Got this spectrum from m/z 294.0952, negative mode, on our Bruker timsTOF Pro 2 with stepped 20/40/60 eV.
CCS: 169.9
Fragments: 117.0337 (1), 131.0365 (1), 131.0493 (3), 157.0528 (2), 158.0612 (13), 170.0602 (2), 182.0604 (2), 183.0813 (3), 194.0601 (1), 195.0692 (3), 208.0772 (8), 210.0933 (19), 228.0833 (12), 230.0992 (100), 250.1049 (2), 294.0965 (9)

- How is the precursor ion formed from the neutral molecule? [M-H]-
- What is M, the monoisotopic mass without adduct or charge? 295.1020
- What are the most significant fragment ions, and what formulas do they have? 230.0992 C14H13FNO-, 228.0833 C14H11FNO-, 158.0612 C10H8NO-
- Name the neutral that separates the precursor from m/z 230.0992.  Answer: CHFO2
- Based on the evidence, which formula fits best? C15H15F2NO3
- Degrees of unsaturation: 8
- Structure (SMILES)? c12ccccc1occ2CN1CCC(C(=O)O)C(F)(F)C1
- Molecule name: 1-[(1-benzofuran-3-yl)methyl]-3,3-difluoropiperidine-4-carboxylic acid
